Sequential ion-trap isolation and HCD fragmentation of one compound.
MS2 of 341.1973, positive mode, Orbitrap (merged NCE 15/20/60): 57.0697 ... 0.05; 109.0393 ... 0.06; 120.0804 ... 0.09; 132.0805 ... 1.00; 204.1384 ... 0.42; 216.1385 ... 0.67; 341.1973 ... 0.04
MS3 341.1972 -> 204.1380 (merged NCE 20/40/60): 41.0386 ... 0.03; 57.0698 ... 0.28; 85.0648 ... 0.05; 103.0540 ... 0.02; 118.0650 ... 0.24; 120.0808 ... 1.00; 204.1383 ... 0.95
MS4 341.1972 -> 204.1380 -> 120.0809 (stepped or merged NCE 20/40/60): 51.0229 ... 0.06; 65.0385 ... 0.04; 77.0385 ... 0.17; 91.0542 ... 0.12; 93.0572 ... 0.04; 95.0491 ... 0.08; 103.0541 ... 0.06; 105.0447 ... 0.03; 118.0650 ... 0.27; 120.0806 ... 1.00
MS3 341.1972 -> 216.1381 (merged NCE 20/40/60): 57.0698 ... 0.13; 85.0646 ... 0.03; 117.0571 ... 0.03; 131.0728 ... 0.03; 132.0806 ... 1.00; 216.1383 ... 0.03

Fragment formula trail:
C19H25N4O2+ -(C6H7N3O)-> C13H18NO+ -(C5H8O)-> C8H10N+
C19H25N4O2+ -(C5H7N3O)-> C14H18NO+
ADDUCT: [M+H]+
FORMULA: C19H24N4O2
SMILES: CC(C)CC(=O)N1CCc2cc(CNC(=O)c3ccnn3C)ccc21
NAME: 1-METHYL-N-{[1-(3-METHYLBUTANOYL)-2,3-DIHYDRO-1H-INDOL-5-YL]METHYL}-1H-PYRAZOLE-5-CARBOXAMIDE
